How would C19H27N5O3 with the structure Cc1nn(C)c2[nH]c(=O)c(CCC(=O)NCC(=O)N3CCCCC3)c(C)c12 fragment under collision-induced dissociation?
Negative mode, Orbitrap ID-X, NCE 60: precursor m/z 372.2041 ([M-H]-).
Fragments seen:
98.024; 599
174.067; 274
176.082; 359
188.082; 858
202.098; 1000
215.069; 863
228.077; 339
230.093; 283
